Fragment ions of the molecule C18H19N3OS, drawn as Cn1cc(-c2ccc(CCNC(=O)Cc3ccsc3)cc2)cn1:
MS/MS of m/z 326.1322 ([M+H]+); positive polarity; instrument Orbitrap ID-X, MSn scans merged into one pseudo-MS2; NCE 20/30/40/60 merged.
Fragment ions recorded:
97.011 : 12%
115.054 : 13%
117.070 : 10%
143.073 : 18%
144.081 : 16%
185.107 : 100%
202.134 : 19%
326.132 : 46%
